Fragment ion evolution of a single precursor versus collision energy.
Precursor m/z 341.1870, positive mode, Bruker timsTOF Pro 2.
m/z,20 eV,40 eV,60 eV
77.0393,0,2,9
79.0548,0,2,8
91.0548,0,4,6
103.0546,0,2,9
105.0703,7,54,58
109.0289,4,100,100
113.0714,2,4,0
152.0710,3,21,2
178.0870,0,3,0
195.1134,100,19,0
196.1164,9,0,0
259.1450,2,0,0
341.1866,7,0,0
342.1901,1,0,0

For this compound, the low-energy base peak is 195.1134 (C10H15N2O2+) and the high-energy base peak is 109.0289 (C6H5O2+).
Adduct: [M+H]+
Fragments: 195.1134 C10H15N2O2+; 152.0710 C8H10NO2+; 109.0289 C6H5O2+; 105.0703 C8H9+
Formula: C20H24N2O3
Smiles: O=C(c1ccc(C)o1)N1CCN(C(=O)CC(C)c2ccccc2)CC1
